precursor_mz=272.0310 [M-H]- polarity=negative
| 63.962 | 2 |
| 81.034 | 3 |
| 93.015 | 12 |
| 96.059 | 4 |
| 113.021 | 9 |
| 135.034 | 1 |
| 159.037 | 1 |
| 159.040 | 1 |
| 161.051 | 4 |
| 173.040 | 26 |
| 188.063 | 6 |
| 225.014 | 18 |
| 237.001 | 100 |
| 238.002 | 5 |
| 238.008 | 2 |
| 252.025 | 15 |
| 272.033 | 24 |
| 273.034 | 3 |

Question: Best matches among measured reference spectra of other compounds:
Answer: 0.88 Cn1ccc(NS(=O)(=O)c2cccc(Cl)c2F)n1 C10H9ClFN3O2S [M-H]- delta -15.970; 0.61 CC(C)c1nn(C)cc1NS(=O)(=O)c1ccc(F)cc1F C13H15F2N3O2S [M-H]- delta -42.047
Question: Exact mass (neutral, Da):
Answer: 273.0384
Question: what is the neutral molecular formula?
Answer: C10H9F2N3O2S
Question: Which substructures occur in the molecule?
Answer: sulfonamide, benzene ring, pyrazole, aryl fluoride
Question: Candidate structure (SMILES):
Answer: Cn1ccc(NS(=O)(=O)c2ccc(F)cc2F)n1
Question: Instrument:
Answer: Bruker timsTOF Pro 2
Question: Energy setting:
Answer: 20/40/60 eV combined
Question: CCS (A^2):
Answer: 154.7
